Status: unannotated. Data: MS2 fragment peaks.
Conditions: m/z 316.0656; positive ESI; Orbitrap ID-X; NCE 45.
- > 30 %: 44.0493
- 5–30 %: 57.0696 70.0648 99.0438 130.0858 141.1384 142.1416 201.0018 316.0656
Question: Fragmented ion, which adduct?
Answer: [M+H]+
Question: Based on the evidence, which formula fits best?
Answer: C12H18BrN3O2
Question: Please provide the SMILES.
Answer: Brc1cnn(CC2CN(CC3COCCO3)C2)c1
